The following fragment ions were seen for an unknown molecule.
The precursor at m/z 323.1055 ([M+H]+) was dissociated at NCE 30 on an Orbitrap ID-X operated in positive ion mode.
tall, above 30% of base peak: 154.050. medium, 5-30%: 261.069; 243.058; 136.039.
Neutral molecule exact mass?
322.0987
Formula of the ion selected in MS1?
C15H19N2O4S+
Propose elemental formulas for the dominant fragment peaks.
261.069 C13H13N2O2S+; 243.058 C13H11N2OS+; 136.039 C7H6NO2+
Which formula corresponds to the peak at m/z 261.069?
C13H13N2O2S+
m/z 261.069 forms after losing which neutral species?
C2H6O2
Q: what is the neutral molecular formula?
C15H18N2O4S
RDBE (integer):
8
Which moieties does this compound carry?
amide; alcohol; pyridine; thiophene
2D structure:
O=c1c(C(=O)NCC(OCCO)c2cccs2)cccn1C
